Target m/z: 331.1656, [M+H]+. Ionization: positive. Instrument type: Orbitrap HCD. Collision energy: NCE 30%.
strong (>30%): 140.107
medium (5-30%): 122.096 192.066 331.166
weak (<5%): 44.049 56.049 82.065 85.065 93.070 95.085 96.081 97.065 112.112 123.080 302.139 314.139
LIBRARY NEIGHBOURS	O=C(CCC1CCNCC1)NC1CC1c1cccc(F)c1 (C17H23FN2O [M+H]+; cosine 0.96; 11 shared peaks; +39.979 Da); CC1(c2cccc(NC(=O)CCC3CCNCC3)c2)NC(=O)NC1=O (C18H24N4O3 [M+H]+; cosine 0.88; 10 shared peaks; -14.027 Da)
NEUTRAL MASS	330.1580
FORMULA	C18H22N2O4
FRAGMENTS	192.066 C10H10NO3+, 140.107 C8H14NO+, 122.096 C8H12N+, 95.085 C7H11+, 82.065 C5H8N+
SMILES	COC(=O)c1cc2cc(NC(=O)CCC3CCNCC3)ccc2o1
